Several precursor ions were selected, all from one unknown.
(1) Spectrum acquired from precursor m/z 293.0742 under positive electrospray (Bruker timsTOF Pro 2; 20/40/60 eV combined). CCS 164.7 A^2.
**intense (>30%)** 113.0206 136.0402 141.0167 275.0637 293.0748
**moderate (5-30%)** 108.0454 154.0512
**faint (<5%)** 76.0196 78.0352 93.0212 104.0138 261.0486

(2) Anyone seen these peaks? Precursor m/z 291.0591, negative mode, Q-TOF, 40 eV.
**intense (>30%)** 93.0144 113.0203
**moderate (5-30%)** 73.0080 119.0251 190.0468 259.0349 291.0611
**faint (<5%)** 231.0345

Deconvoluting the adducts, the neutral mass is 292.0669 from 293.0742 as [M+H]+, 292.0664 from 291.0591 as [M-H]-.
FORMULA: C14H10F2N2O3
FRAGMENTS: from the [M-H]- precursor, 259.0349 C13H5F2N2O2-; 119.0251 C6H3N2O-; 113.0203 C6H3F2-; 93.0144 C6H2F-; 73.0080 C6H-
SMILES: COC(=O)c1ccnc(NC(=O)c2cc(F)cc(F)c2)c1
